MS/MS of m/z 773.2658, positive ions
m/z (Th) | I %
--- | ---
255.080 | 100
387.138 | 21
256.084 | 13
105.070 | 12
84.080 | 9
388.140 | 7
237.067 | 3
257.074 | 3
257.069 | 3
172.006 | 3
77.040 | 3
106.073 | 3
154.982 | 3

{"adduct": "[2M+H]+", "formula": "C20H22N2O4S", "precursor_ion": "C40H45N4O8S2+", "smiles": "C(=O)(NC1CCN(C(=O)CCc2ccccc2)CC1)c1ccc(C(=O)O)s1", "instrument": "Bruker timsTOF Pro 2", "collision_energy": "60 eV", "ccs": "276.9"}
